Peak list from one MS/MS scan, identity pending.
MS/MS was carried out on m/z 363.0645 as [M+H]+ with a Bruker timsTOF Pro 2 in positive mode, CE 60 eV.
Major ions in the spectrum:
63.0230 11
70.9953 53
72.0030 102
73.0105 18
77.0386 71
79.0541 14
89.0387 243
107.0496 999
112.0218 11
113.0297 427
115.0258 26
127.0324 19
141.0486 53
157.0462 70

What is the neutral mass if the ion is [M+H]+? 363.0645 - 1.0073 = 362.0572 Da.
Accurate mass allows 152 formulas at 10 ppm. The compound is C14H16F2N2O3S2 (+0.5 ppm, 7 rings plus double bonds).
Product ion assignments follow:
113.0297 C5H7NS+, loss of C9H10F2NO3S
107.0496 C7H7O+, loss of C7H10F2N2O2S2; hydroxybenzyl
89.0387 C7H5+, loss of C7H12F2N2O3S2
77.0386 C6H5+, loss of C8H12F2N2O3S2; phenyl
Structural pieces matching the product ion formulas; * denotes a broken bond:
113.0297 *c1sc(C)nc1C
107.0496 *Cc1ccc(O*)cc1
89.0387 *Cc1ccc(*)cc1
77.0386 *c1ccc(*)cc1
Structure: Cc1nc(C)c(S(=O)(=O)N(C)Cc2ccc(OC(F)F)cc2)s1 (C14H16F2N2O3S2).
